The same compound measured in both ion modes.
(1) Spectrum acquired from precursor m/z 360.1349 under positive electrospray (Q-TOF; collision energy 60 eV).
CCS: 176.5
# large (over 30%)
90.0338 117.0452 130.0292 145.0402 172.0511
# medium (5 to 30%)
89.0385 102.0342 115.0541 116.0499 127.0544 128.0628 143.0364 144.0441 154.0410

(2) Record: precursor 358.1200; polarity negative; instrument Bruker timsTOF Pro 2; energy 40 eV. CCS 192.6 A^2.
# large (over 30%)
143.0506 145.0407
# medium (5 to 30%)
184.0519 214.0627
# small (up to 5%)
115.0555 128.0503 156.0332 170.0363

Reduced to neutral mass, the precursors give 359.1276 from 360.1349 as [M+H]+; 359.1273 from 358.1200 as [M-H]-.
Question: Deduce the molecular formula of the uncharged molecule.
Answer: C21H17N3O3
Question: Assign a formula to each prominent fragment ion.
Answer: from the [M+H]+ precursor, 172.0511 C9H6N3O+, 154.0410 C9H4N3+, 145.0402 C8H5N2O+, 130.0292 C8H4NO+, 117.0452 C7H5N2+
Question: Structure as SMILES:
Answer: N(CCOc1ccc2ccccc2c1)C(=O)c1n[nH]c(=O)c2ccccc12
